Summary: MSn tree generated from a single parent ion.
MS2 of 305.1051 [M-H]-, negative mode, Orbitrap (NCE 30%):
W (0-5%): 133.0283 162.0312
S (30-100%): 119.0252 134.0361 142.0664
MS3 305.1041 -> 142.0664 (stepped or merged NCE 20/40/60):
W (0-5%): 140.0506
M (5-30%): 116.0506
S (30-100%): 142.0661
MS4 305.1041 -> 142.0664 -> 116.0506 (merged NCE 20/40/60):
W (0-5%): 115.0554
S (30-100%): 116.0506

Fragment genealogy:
C17H13N4O2- -(C7H5N3O2)-> C10H8N- -(C2H2)-> C8H6N-
FORMULA: C17H14N4O2
NAME: 5-{5-[2-(1H-INDOL-3-YL)ETHYL]-1,2,4-OXADIAZOL-3-YL}-1,2-DIHYDROPYRIDIN-2-ONE
SMILES: O=c1ccc(-c2noc(CCc3c[nH]c4ccccc34)n2)c[nH]1
